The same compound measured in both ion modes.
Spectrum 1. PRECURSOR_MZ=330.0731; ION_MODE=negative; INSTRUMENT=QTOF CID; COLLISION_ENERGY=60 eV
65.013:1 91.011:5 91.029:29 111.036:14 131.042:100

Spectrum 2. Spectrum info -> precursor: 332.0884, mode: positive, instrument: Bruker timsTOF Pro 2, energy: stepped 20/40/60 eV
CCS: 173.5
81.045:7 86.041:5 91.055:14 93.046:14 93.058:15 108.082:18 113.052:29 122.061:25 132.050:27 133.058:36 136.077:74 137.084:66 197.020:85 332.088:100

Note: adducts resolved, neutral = 331.0804 from 330.0731 as [M-H]-; 331.0811 from 332.0884 as [M+H]+.
Formula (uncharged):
C13H15F2N3O3S
What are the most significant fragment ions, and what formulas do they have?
from the [M-H]- precursor, 131.042 C5H5F2N2-; 111.036 C5H4FN2-; 91.029 C5H3N2-
2D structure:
CCc1ccc(O)c(NS(=O)(=O)c2cnn(CC(F)F)c2)c1
